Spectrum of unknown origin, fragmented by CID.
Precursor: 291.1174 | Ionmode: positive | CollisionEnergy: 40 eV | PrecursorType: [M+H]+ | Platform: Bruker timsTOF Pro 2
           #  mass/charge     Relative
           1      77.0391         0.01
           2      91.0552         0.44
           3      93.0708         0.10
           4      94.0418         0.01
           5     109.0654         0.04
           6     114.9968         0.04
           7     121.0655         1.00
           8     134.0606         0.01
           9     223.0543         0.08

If [M+H]+ is correct, the neutral compound is 291.1174 - 1.0073 = 290.1101 Da.
41 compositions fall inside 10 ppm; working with C15H18N2O2S (+4.2 ppm; RDBE 8).
Product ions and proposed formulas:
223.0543 C10H11N2O2S+, loss of C5H8
121.0655 C8H9O+, loss of C7H10N2OS
114.9968 C3H3N2OS+, loss of C12H16O
109.0654 C7H9O+, loss of C8H10N2OS
93.0708 C7H9+, loss of C8H10N2O2S
91.0552 C7H7+, loss of C8H12N2O2S; benzyl/tropylium
The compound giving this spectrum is 2-(cyclopentylsulfanyl)-5-[(2-methoxyphenyl)methyl]-1,3,4-oxadiazole, C15H18N2O2S, SMILES COc1ccccc1Cc1nnc(SC2CCCC2)o1.
